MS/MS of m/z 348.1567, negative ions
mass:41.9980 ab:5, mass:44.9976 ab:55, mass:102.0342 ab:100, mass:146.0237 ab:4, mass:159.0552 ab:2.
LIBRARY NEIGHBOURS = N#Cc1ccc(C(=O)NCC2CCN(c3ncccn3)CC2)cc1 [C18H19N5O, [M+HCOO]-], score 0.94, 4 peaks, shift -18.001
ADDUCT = [M+HCOO]-
FORMULA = C16H21N3O3
SMILES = C(C)(CC)C(CO)NC(=O)c1nn(C)c(=O)c2ccccc12
INSTRUMENT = Orbitrap ID-X
COLLISION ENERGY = NCE 60
